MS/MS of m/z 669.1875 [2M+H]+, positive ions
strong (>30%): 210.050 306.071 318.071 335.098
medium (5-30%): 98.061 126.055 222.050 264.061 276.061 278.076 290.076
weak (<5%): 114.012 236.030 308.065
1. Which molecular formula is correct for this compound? C15H15FN4O2S
2. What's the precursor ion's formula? C30H31F2N8O4S2+
3. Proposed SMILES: O=C1CCC(C(=O)Nc2nnc(Cc3ccc(F)cc3)s2)CN1
4. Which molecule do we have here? N-{5-[(4-fluorophenyl)methyl]-1,3,4-thiadiazol-2-yl}-6-oxopiperidine-3-carboxamide
5. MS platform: Bruker timsTOF Pro 2
6. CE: 60 eV
7. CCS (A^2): 241.3
